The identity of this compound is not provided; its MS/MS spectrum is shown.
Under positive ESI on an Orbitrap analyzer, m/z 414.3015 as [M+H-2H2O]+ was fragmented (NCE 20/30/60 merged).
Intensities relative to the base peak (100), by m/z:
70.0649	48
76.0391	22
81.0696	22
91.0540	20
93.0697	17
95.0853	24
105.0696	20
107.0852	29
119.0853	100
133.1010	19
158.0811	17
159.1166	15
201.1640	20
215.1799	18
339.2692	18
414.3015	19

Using [M+H-2H2O]+, the arithmetic 414.3015 + 35.0139 gives 449.3154 Da for M.
Formula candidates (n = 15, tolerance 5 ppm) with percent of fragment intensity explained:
C23H44FNO6 +0.2 ppm, 91%
C19H43N7O3S +1.2 ppm, 95%
C26H43NO5 +2.7 ppm, 100%
Result: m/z 76.0391 explained (C2H6NO2+, C26H43NO5); not explained (C19H43N7O3S).
Top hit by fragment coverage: C26H43NO5 [+2.7 ppm, RDBE 6]
Given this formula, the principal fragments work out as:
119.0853 C9H11+, loss of C17H29NO3
107.0852 C8H11+, loss of C18H29NO3
95.0853 C7H11+, loss of C19H29NO3
76.0391 C2H6NO2+, loss of C24H34O
70.0649 C4H8N+, loss of C22H32O3
Structural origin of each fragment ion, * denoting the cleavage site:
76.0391 *NCC(=O)O
The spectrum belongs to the C26H43NO5 compound C1(O)CCC2(C)C(C1)CC(O)C1C2CCC2(C)C(C(C)CCC(=O)NCC(=O)O)CCC12.
A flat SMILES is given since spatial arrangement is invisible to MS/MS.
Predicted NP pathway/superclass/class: Terpenoids > Steroids
